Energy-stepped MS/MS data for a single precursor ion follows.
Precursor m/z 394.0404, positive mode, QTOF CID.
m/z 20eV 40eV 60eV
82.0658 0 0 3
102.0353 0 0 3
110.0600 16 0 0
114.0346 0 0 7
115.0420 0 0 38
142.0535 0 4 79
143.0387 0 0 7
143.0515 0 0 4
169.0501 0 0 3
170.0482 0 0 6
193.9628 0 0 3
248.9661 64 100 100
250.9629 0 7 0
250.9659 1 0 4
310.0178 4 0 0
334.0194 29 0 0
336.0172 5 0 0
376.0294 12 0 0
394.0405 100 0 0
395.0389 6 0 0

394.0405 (C16H17BrN3O4+) rules the low-energy spectrum, and 248.9661 (C10H6BrN2O+) rules the high-energy one.
The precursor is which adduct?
[M+H]+
List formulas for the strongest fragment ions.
376.0294 C16H15BrN3O3+; 334.0194 C14H13BrN3O2+; 248.9661 C10H6BrN2O+; 142.0535 C9H6N2+; 110.0600 C6H8NO+
Which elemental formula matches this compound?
C16H16BrN3O4
Proposed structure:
O=C(O)CC1CN(C(=O)c2ccn(-c3cccc(Br)c3)n2)CCO1
Best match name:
2-{4-[1-(3-bromophenyl)-1H-pyrazole-3-carbonyl]morpholin-2-yl}acetic acid
